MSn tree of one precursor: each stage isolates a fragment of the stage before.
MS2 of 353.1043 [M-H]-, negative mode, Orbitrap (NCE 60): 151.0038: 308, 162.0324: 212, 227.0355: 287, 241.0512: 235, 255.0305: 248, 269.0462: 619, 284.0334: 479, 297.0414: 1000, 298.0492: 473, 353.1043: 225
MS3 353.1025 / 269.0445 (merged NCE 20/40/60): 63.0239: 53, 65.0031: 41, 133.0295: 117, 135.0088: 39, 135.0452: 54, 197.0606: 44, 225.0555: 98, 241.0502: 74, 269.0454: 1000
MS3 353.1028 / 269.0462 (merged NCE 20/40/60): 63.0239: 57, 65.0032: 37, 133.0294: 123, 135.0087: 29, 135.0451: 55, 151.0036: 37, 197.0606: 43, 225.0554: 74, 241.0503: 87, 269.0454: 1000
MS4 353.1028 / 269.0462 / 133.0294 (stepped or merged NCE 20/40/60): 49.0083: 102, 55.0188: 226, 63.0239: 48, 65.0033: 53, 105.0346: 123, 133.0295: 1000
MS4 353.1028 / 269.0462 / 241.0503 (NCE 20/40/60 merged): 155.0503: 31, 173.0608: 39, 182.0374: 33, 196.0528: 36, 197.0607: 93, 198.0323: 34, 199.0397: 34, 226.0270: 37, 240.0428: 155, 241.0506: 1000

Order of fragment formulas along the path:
C20H17O6-, minus C5H8O gives C15H9O5-, minus C7H4O3 gives C8H5O2-
C20H17O6-, minus C5H8O gives C15H9O5-, minus CO gives C14H9O4-
FORMULA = C20H18O6
SMILES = CC(C)=CCc1cc(-c2coc3cc(O)cc(O)c3c2=O)cc(O)c1O
NAME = Glycyrrhisoflavone
